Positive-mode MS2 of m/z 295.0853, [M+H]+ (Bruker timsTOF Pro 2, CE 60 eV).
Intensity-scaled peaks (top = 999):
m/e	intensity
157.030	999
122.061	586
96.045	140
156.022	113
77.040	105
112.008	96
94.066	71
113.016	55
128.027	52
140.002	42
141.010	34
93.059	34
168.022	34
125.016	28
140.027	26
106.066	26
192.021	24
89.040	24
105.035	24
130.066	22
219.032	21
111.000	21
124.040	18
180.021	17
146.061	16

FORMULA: C14H15ClN2O3
GROUPS: amide, methoxy, benzene ring, aryl chloride
SMILES: COc1cc(Cl)c(C)cc1NC(=O)Cc1cc(C)on1
